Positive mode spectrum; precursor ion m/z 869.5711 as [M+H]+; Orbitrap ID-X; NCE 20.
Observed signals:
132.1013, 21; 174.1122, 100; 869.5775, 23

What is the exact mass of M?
868.5660
Which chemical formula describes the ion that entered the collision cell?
C46H81N2O13+
Which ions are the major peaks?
174.1122 C8H16NO3+, 132.1013 C6H14NO2+
Which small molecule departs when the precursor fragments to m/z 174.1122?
C38H65NO10
What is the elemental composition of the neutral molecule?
C46H80N2O13
Putative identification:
Tilmicosin
Compound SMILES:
CCC1OC(=O)CC(O)C(C)C(OC2OC(C)C(O)C(N(C)C)C2O)C(CCN2CC(C)CC(C)C2)CC(C)C(=O)C=CC(C)=CC1COC1OC(C)C(O)C(OC)C1OC
